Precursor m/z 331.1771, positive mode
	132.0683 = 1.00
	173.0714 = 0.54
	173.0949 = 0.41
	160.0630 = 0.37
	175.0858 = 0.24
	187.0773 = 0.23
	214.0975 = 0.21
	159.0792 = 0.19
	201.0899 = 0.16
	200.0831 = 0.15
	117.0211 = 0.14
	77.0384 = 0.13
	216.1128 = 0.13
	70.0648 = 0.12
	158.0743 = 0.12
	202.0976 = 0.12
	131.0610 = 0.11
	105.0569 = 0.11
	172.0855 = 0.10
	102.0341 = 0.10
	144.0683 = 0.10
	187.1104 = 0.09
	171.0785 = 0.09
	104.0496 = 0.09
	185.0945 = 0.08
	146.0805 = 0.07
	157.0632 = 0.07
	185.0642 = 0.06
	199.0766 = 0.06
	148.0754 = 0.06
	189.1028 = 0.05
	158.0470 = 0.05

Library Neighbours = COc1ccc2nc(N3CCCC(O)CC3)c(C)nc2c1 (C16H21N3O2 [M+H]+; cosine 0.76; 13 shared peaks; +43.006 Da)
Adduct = [M+H]+
Candidate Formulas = C17H22N4O3 (+1.9 ppm), C11H23N8O2P (+5.0 ppm), C12H28F2N4S2 (-7.6 ppm); 38 CHNOPSFCl formulas within 10 ppm
Formula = C17H22N4O3
Diagnostic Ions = 77.0384 = phenyl
Smiles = c1cc2nc(N3CCN(CCOC)C(=O)C3)c(C)nc2cc1OC
Instrument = Bruker timsTOF Pro 2
Collision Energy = 60 eV
Ccs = 182.4
